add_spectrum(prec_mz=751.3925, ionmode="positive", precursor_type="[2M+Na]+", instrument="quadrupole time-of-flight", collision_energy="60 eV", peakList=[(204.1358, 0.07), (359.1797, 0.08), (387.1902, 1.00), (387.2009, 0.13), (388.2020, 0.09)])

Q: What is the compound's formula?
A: C20H24N6O
Q: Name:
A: 1-[5-methyl-1-(3-methylphenyl)-1H-1,2,3-triazole-4-carbonyl]-3-(3-methyl-1H-pyrazol-5-yl)piperidine
Q: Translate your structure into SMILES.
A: Cc1cccc(-n2nnc(C(=O)N3CCCC(c4cc(C)n[nH]4)C3)c2C)c1
